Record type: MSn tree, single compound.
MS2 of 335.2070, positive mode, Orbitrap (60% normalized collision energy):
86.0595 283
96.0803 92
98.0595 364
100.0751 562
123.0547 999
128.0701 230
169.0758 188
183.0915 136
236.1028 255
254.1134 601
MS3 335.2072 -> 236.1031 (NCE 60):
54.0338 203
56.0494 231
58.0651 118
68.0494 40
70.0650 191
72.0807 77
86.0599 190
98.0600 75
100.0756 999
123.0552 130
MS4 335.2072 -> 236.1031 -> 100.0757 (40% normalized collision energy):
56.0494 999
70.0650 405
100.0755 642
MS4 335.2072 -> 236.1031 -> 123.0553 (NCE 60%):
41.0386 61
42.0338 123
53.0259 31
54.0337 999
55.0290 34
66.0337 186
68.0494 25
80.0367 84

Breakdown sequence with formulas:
C17H27N4O3+ -(C6H13N)-> C11H14N3O3+ -(C6H4N2O2)-> C5H10NO+
C17H27N4O3+ -(C6H13N)-> C11H14N3O3+ -(C5H7NO2)-> C6H7N2O+
- Identify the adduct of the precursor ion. [M+H]+
- Empirical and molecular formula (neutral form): C17H26N4O3
- Structure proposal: c1(C(=O)N2CCOCC2)cc(C)n(CC(=O)NC2CCCCC2)n1
